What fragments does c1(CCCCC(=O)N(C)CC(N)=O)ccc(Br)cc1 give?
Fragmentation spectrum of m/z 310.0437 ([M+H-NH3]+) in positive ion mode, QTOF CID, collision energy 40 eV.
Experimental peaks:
194.9804 12
168.9650 25
116.0625 100
115.0520 3
Collision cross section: 155.0
